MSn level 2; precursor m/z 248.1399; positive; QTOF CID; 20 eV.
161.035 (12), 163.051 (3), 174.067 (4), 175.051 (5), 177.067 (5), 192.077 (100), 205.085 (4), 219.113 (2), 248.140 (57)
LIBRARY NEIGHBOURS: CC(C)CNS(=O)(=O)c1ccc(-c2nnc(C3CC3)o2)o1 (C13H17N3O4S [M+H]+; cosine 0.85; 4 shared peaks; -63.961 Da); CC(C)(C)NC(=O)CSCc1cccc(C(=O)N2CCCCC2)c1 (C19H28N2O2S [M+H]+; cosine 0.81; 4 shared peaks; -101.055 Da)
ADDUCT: [M+H]+
CANDIDATE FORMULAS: C13H17N3O2 (+2.2 ppm), C10H18FN3O3 (-2.4 ppm), C11H22NO3P (-4.5 ppm), C12H22ClNO2 (-5.2 ppm), C8H17F4N3O (+7.5 ppm); 6 CHNOPSFCl formulas within 10 ppm
FORMULA: C13H17N3O2
FRAGMENTS: 192.077 C9H10N3O2+, 177.067 C9H9N2O2+, 175.051 C9H7N2O2+, 174.067 C9H8N3O+, 161.035 C8H5N2O2+
SMILES: Cc1cc(C(=O)NCC(C)C)c2c(C)noc2n1
